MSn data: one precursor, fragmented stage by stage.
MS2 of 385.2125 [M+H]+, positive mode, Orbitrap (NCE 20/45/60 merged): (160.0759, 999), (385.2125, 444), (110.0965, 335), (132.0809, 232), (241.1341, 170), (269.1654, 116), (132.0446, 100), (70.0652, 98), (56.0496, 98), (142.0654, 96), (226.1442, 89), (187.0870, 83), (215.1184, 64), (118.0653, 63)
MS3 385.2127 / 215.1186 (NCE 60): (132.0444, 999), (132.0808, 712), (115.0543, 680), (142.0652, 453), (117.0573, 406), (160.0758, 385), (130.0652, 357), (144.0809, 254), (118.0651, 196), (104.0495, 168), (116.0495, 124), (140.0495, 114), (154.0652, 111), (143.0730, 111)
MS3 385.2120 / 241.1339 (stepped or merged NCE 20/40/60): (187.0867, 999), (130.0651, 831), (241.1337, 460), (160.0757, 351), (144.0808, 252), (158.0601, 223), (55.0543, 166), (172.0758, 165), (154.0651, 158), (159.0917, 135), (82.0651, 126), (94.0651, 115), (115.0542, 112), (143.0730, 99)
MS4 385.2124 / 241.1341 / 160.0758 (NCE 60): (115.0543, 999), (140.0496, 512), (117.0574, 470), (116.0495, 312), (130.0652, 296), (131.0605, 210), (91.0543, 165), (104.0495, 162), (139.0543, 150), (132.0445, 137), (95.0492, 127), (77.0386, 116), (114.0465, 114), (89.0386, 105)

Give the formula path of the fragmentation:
C22H29N2O4+, minus C9H14O3 gives C13H15N2O+
C22H29N2O4+, minus C7H12O3 gives C15H17N2O+, minus C5H7N gives C10H10NO+
{"formula": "C22H28N2O4", "class": "Indolizidines", "smiles": "CCC1CN2CCC3(C(=O)Nc4ccccc43)C2CC1C(=COC)C(=O)OC"}
